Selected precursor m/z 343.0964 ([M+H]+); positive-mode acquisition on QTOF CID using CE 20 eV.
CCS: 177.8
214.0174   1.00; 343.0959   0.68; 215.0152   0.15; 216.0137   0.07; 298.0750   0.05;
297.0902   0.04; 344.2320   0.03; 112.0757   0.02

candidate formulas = C14H18N2O6S (+1.7 ppm), C8H17ClFN8O2P (+1.9 ppm), C16H23O2PS2 (+4.1 ppm); 101 CHNOPSFCl formulas within 10 ppm
formula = C14H18N2O6S
fragments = 298.0750 C13H16NO5S+, 297.0902 C13H17N2O4S+, 214.0174 C8H8NO4S+
smiles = NS(=O)(=O)c1ccc(OC)c(C(=O)N2CCC(C)(C(=O)O)C2)c1
